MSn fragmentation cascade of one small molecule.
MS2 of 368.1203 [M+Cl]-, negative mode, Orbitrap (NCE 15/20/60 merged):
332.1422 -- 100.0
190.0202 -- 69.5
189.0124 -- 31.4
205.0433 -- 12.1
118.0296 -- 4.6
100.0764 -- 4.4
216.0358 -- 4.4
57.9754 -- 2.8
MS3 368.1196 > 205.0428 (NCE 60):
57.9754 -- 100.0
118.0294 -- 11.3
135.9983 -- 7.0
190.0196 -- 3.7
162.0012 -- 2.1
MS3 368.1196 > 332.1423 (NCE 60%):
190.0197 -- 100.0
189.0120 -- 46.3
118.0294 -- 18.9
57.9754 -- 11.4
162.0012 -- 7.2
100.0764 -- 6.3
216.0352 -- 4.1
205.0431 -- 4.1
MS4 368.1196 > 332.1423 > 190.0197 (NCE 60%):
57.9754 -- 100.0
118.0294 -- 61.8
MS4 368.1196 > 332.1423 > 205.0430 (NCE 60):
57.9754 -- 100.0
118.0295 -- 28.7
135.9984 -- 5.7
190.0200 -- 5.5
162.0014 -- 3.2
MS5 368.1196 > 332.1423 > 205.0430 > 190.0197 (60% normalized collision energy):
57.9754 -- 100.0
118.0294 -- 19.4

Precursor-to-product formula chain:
C17H23ClN3O2S- -(ClH)-> C17H22N3O2S- -(C8H16NO)-> C9H6N2OS-
C17H23ClN3O2S- -(ClH)-> C17H22N3O2S- -(C7H13NO)-> C10H9N2OS- -(CH3)-> C9H6N2OS-
Q: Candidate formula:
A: C17H23N3O2S
Q: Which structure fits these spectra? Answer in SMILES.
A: COc1ccc(-c2cnc(SCCNC(=O)C(C)(C)C)[nH]2)cc1
